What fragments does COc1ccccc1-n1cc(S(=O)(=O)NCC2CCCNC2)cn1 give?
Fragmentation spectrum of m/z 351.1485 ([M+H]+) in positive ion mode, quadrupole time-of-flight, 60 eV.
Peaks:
m/z	rel. int.	annotation
77.0397	0.25	C6H5+
79.0553	0.11	C6H7+
82.0663	0.13	C5H8N+
84.0820	0.09	C5H10N+
91.0555	0.36	C7H7+
96.0816	0.13	C6H10N+
98.0975	0.09	C6H12N+
102.0474	0.32
107.0500	0.26	C7H7O+
115.0553	0.61
120.0452	1.00
121.0527	0.38
129.0342	0.15
130.0413	0.10
134.0607	0.82
160.0638	0.18	C9H8N2O+
Collision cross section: 188.9
